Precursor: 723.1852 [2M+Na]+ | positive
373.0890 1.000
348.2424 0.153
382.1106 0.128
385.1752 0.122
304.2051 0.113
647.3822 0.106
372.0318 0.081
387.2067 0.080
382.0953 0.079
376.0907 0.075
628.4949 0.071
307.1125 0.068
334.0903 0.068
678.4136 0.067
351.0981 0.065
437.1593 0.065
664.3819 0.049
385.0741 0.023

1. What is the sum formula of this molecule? C16H13F3N4O2
2. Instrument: Bruker timsTOF Pro 2
3. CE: 20/40/60 eV combined
4. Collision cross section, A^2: 271.0
